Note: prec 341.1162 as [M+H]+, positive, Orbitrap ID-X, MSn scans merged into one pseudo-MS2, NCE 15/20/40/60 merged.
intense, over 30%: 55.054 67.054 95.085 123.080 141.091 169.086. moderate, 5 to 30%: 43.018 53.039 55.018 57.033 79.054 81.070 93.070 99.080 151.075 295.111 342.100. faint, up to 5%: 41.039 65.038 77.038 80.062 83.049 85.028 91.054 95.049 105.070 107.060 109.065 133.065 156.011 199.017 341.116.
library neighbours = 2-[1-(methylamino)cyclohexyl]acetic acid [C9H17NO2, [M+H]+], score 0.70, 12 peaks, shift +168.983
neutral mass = 340.1093
formula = C15H20N2O5S
smiles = O=C(CCC1CC(C)(C)OC1=O)Nc1ccc(S(N)(=O)=O)cc1
name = 3-(5,5-dimethyl-2-oxooxolan-3-yl)-N-(4-sulfamoylphenyl)propanamide
